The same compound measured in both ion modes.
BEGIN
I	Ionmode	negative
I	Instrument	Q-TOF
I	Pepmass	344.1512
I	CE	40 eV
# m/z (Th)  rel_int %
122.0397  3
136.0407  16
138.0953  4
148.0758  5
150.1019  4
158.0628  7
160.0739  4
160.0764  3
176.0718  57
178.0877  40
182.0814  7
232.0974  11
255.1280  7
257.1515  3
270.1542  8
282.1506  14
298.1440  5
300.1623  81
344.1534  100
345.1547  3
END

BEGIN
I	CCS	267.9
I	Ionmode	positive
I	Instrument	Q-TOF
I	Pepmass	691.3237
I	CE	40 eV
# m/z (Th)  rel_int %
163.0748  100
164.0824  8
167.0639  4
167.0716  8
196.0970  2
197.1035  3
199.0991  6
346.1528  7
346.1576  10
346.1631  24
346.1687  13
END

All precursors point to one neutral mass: 345.1585 from 344.1512 as [M-H]-, 345.1582 from 691.3237 as [2M+H]+.
Question: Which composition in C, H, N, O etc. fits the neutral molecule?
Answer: C19H23NO5
Question: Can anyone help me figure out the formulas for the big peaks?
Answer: from the [2M+H]+ precursor, 346.1631 C19H24NO5+; 199.0991 C13H13NO+; 167.0716 C9H11O3+; 164.0824 C10H12O2+; 163.0748 C10H11O2+
Question: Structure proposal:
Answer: O=C(O)C12CCC(C(=O)NCc3ccc4c(c3)OCCCO4)(CC1)C2
